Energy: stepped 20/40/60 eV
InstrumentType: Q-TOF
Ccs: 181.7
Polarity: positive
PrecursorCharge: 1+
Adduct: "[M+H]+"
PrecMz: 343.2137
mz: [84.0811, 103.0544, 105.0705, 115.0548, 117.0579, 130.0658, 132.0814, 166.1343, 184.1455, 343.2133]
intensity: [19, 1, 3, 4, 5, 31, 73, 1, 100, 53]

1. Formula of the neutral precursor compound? C19H26N4O2
2. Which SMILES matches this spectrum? O=C(C1Cc2ccccc2CN1)N1CCCC(N2CCNCC2=O)C1
